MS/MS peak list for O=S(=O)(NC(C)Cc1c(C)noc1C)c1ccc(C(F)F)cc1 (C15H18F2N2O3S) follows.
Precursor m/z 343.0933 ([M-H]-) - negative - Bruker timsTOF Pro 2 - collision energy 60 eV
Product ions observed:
0-5%:
103.018 [C7H3O-] / 128.051 / 143.030 / 206.009 [C7H6F2NO2S-] / 148.056
5-30%:
102.034 [C7H4N-] / 121.045 / 122.041 / 123.025 / 101.039 / 190.998 / 87.024 [C7H3-]
30-100%:
127.036 [C7H5F2-] / 107.029 [C7H4F-]
